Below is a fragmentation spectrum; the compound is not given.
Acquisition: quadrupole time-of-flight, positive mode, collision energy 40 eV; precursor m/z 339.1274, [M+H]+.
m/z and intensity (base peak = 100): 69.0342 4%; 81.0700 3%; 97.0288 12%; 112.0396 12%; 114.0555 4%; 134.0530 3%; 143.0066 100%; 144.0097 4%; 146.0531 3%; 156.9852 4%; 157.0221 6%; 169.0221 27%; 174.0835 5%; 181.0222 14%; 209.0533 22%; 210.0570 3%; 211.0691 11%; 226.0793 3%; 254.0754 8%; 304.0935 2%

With [M+H]+ as the ion type, we get M = 339.1274 - 1.0073 = 338.1201.
Mass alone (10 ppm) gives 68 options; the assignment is C17H20ClFN2O2, error +1.2 ppm, RDBE 8.
Subformula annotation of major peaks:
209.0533 C12H11ClF+, loss of C5H10N2O2
181.0222 C10H7ClF+, loss of C7H14N2O2
169.0221 C9H7ClF+, loss of C8H14N2O2
143.0066 C7H5ClF+, loss of C10H16N2O2
97.0288 C5H5O2+, loss of C12H16ClFN2
Each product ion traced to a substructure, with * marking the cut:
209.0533 *CC1(c2cccc(Cl)c2F)CCCC1
97.0288 *C(=O)C1(C(*)=O)CC1
Answer: N1-{[1-(3-chloro-2-fluorophenyl)cyclopentyl]methyl}cyclopropane-1,1-dicarboxamide; C17H20ClFN2O2; NC(=O)C1(C(=O)NCC2(c3cccc(Cl)c3F)CCCC2)CC1
